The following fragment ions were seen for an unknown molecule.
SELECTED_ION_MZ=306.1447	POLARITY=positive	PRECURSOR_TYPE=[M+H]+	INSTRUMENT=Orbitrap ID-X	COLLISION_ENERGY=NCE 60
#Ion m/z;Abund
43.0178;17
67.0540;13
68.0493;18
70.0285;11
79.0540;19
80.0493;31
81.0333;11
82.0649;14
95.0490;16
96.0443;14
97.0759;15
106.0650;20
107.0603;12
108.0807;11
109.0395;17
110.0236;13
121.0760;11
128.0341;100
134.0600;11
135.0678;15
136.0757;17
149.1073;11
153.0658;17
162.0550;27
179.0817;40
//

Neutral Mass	305.1376
Fragments	179.0817 C9H11N2O2+, 162.0550 C9H8NO2+, 153.0658 C7H9N2O2+, 109.0395 C5H5N2O+, 106.0650 C7H8N+, 80.0493 C5H6N+, 79.0540 C6H7+, 68.0493 C4H6N+
Formula	C15H19N3O4
Rdbe	8
Smiles	Cc1cc(C(=O)N2CCN(CC(O)c3ccco3)CC2)no1
